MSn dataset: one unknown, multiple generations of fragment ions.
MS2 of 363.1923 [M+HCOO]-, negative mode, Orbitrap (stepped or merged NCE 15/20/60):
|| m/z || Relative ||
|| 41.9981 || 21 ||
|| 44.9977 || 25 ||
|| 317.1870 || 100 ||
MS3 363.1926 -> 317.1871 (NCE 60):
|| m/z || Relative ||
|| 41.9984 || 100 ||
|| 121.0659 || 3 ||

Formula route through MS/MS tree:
C19H27N2O5- -(CH2O2)-> C18H25N2O3-
{"formula": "C18H26N2O3", "smiles": "Cc1cc(CCNC(=O)N2CCC3(CCOC3)C2)cc(C)c1O"}
